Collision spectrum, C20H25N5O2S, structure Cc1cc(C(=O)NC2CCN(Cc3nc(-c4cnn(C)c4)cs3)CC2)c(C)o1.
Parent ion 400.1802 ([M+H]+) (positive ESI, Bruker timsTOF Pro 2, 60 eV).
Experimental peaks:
81.0337 ... 7 C5H5O+
123.0450 ... 100 C7H7O2+
138.0256 ... 19 C6H6N2S+
178.0437 ... 3 C8H8N3S+
192.1021 ... 4 C11H14NO2+
Ion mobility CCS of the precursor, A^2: 200.1
